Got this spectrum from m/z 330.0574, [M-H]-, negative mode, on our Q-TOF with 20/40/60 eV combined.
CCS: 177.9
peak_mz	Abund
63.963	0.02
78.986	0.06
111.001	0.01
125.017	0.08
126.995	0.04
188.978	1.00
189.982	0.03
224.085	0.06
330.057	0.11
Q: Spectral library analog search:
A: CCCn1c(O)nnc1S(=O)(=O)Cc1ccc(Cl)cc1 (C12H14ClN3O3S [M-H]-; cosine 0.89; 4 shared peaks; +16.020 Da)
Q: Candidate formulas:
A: C14H18ClNO4S (+0.5 ppm), C18H9F4NO (+8.0 ppm), C10H20Cl2N3O3P (+8.3 ppm); 80 CHNOPSFCl formulas within 10 ppm
Q: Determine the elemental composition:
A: C14H18ClNO4S
Q: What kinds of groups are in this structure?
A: amide; sulfone; benzene ring; aryl chloride
Q: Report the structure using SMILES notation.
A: CC(NC(=O)CS(=O)(=O)c1ccc(Cl)cc1)C1CCCO1
